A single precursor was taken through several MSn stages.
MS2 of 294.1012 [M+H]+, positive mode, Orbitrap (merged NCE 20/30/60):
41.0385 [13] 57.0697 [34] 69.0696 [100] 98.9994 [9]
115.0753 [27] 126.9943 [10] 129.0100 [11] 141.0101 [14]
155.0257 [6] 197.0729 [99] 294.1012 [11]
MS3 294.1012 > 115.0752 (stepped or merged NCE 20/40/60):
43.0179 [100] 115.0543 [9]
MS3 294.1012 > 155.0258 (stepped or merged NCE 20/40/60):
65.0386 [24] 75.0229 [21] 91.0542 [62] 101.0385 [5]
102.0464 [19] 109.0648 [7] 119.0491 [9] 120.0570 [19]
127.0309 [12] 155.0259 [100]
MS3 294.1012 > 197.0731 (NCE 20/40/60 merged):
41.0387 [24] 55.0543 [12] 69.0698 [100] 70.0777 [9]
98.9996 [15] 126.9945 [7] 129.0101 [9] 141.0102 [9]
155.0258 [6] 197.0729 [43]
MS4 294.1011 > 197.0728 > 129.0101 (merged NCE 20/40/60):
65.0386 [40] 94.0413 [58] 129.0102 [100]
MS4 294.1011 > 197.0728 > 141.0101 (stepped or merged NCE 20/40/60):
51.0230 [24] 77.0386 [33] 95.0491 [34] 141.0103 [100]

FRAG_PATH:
C14H17ClN3O2+ -(C8H6ClN3)-> C6H11O2+
C14H17ClN3O2+ -(C3H3N3O)-> C11H14ClO+ -(C5H8)-> C6H6ClO+
C14H17ClN3O2+ -(C3H3N3O)-> C11H14ClO+ -(C4H8)-> C7H6ClO+
Based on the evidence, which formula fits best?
C14H16ClN3O2
Molecular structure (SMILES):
CC(C)(C)C(=O)C(Oc1ccc(Cl)cc1)n1cncn1
Identified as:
triadimefon
